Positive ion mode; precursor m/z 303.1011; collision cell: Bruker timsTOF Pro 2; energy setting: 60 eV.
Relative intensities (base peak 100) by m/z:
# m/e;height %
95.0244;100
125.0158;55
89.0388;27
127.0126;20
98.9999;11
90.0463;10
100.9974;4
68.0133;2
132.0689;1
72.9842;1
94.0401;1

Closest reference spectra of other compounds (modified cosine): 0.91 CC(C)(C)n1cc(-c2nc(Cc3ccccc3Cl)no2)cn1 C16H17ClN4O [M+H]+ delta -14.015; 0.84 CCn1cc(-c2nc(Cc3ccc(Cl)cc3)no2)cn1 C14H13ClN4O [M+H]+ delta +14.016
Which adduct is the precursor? [M+H]+
Neutral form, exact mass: 302.0934
Candidate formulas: C15H15ClN4O (+1.3 ppm), C9H19FN2O6S (-3.2 ppm), C13H19FN2OS2 (+5.1 ppm), C8H12ClFN10 (+6.4 ppm), C14H16F2O5 (-9.1 ppm); 57 CHNOPSFCl formulas within 10 ppm
Best-fit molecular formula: C15H15ClN4O
Write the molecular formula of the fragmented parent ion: C15H16ClN4O+
Fragment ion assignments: 125.0158 C7H6Cl+; 90.0463 C7H6+; 89.0388 C7H5+
What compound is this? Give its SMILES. CC(C)n1cc(-c2nc(Cc3ccccc3Cl)no2)cn1
